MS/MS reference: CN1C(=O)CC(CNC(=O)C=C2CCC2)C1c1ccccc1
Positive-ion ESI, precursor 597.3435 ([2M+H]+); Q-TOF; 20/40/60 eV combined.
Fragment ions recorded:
[67.0178,3 (C4H3O+)|91.0545,3 (C7H7+)|95.0494,40 (C6H7O+)|174.0915,4 (C11H12NO+)|176.1080,15 (C11H14NO+)|205.1339,46 (C12H17N2O+)|299.1756,100 (C18H23N2O2+)]
